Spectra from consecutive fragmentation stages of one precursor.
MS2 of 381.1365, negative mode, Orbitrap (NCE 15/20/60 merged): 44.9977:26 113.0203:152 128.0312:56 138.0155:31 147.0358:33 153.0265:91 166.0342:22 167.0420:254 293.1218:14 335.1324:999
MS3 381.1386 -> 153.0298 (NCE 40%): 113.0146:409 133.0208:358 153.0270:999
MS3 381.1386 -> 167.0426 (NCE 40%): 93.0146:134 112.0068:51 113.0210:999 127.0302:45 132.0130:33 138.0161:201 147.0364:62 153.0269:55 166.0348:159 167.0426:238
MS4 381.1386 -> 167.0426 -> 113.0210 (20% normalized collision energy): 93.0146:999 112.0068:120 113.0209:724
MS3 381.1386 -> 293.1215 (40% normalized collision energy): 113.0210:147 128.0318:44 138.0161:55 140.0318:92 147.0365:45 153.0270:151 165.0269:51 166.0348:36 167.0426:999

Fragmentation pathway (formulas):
C17H19F2N4O4- -(C9H14N2O4)-> C8H5F2N2- -(C2H2N2)-> C6H3F2-
C17H19F2N4O4- -(C3H4O3)-> C14H15F2N4O-
{"adduct": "[M+HCOO]-", "formula": "C16H18F2N4O2", "smiles": "CC(=O)N1CCC(NC(=O)Cn2cnc3cc(F)c(F)cc32)CC1"}
